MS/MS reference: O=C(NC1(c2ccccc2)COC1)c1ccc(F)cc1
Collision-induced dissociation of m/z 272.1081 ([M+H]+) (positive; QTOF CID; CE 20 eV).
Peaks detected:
123.025 100 C7H4FO+
272.109 55 C16H15FNO2+
133.066 12
254.098 9 C16H13FNO+
140.052 4 C7H7FNO+
122.041 4 C7H5FN+
95.030 3 C6H4F+
105.071 3
91.055 2
Ion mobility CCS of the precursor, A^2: 159.9
